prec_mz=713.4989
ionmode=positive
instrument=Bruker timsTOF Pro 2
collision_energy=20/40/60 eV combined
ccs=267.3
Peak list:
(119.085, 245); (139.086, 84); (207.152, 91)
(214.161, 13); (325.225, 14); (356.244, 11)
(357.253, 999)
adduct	[2M+H]+
formula	C22H32N2O2
smiles	COC1(CC(=O)N2CC3(CCN(Cc4cc(C)cc(C)c4)C3)C2)CCC1
